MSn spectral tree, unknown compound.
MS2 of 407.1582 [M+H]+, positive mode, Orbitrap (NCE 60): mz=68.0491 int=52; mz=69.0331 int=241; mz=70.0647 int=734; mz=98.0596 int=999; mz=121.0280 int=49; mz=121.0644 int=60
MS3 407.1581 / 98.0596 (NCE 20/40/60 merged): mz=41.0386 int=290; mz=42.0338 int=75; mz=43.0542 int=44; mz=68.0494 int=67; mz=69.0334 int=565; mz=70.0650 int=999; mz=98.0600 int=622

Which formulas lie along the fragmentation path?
C21H22F3N2O3+, minus C16H14F3NO2 gives C5H8NO+
formula: C21H21F3N2O3
smiles: c1ccc(C(F)(F)F)cc1N(CN1CCCC1=O)C(=O)c1ccccc1OCC
